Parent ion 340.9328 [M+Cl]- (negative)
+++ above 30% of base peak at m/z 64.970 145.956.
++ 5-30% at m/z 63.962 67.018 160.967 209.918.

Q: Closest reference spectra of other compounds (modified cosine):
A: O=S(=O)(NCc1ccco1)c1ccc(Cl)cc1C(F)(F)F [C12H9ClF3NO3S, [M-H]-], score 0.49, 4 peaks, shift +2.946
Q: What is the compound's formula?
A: C10H8Cl2N2O3S
Q: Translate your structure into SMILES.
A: O=S(=O)(NCc1ccco1)c1cnc(Cl)c(Cl)c1
Q: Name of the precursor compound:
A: 5,6-dichloro-N-(furan-2-ylmethyl)pyridine-3-sulfonamide
Q: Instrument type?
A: Orbitrap ID-X
Q: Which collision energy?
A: 60% (normalized)
